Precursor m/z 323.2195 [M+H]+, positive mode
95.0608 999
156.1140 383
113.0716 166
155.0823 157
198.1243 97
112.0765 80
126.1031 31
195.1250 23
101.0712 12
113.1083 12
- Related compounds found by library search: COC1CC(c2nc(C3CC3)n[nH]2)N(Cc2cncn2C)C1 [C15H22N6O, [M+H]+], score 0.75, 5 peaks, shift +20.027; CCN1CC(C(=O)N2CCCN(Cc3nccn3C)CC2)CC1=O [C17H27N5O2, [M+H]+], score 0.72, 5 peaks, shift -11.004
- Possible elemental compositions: C15H26N6O2 (+1.6 ppm), C20H28F2O (+4.3 ppm), C12H30N6O2S (-8.9 ppm), C13H25F3N6 (+9.1 ppm); 19 CHNOPSFCl formulas within 10 ppm
- Suggest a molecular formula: C15H26N6O2
- Which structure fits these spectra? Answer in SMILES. CC(=O)N1CCN(CCNC(=O)N(C)Cc2cnn(C)c2)CC1
- Instrument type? Bruker timsTOF Pro 2
- Energy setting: 40 eV
- Collision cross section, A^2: 181.6
